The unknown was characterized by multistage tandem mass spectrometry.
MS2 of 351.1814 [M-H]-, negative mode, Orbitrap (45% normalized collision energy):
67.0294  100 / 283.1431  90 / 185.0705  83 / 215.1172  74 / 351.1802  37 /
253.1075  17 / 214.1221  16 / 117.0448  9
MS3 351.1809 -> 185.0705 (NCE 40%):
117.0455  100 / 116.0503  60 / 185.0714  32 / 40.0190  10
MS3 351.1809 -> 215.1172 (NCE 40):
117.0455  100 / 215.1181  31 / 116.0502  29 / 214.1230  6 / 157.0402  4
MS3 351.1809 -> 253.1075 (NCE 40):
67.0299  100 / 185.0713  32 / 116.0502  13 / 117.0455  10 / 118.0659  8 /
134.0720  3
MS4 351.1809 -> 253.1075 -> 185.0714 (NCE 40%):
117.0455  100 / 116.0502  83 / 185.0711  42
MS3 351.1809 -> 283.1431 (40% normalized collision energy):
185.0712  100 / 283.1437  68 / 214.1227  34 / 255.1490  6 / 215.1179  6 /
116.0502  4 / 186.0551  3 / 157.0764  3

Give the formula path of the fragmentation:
C20H23N4O2- -(C6H10O)-> C14H13N4O- -(C3H4N2)-> C11H9N2O-
C20H23N4O2- -(C3H4N2)-> C17H19N2O2-
FORMULA: C20H24N4O2
NAME: 3,3-DIMETHYL-N-(4-{5-METHYL-4-[(1H-PYRAZOL-1-YL)METHYL]-1,3-OXAZOL-2-YL}PHENYL)BUTANAMIDE
SMILES: Cc1oc(-c2ccc(NC(=O)CC(C)(C)C)cc2)nc1Cn1cccn1
